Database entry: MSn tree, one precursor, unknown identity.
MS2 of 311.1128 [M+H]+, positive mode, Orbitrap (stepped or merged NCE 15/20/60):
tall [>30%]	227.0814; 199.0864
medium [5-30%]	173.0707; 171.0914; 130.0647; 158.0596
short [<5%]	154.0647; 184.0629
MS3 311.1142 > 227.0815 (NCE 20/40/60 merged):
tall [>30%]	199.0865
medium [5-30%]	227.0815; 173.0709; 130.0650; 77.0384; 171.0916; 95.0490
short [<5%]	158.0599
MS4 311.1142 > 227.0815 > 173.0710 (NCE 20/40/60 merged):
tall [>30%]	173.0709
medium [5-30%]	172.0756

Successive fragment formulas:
C16H15N4O3+ -(C3H4N2O)-> C13H11N2O2+ -(C3H2O)-> C10H9N2O+
Which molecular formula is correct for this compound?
C16H14N4O3
Proposed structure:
CC(C(=O)Nc1ccon1)n1nc(-c2ccccc2)ccc1=O
